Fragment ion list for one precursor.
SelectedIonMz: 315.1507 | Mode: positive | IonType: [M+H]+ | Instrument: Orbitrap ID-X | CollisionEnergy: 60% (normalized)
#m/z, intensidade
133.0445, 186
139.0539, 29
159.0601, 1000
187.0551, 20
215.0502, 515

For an [M+H]+ ion, the uncharged species has mass 315.1507 - 1.0073 = 314.1434 Da.
Formula: C18H19FN2O2, +1.2 ppm, RDBE 10 (one of 21 candidates at 5 ppm).
Going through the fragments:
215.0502 C13H8FO2+, loss of C5H12N2
159.0601 C11H8F+, loss of C7H12N2O2
Portions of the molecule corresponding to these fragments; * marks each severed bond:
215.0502 *C(=O)c1ccc(Oc2ccc(F)cc2)cc1
Our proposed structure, c1cc(Oc2ccc(C(=O)N3CCCNCC3)cc2)ccc1F, matches the formula C18H19FN2O2.
